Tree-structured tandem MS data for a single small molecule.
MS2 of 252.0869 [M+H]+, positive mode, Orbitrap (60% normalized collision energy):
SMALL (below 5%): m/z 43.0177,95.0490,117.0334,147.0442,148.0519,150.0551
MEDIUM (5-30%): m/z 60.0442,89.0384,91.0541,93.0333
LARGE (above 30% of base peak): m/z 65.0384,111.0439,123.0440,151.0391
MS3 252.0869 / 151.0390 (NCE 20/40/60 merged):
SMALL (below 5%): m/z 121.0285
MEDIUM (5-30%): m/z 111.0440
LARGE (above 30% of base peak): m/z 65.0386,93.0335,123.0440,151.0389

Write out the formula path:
C12H14NO5+, minus C4H7NO2 gives C8H7O3+
Identify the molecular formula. C12H13NO5. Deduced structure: C(=O)(O)CC(NC(C)=O)c1ccc2c(c1)OCO2.
